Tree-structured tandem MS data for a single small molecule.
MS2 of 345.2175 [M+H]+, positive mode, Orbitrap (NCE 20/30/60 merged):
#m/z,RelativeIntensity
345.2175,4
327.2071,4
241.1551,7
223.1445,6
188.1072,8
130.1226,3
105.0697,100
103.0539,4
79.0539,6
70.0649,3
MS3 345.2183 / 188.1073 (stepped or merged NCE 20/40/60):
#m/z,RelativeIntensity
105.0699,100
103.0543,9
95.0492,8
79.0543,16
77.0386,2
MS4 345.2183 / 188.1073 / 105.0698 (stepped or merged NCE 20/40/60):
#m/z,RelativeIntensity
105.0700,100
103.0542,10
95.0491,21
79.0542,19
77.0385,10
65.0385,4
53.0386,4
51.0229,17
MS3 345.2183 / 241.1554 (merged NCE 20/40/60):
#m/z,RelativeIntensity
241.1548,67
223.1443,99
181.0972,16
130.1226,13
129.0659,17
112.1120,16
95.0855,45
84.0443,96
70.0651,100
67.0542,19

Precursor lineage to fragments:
C20H29N2O3+, minus C8H15NO2 gives C12H14NO+, minus C4H5NO gives C8H9+
C20H29N2O3+, minus C8H8 gives C12H21N2O3+
{"formula": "C20H28N2O3", "smiles": "Cc1ccc(CN2C(=O)CCC2C(=O)N2CCCC2CC(C)O)cc1"}
